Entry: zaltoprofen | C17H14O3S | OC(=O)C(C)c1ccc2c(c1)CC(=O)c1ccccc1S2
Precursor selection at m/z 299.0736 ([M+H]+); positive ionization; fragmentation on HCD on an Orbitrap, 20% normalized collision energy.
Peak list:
224.0653 (27), 225.0731 (257), 253.0677 (999), 299.0733 (72)
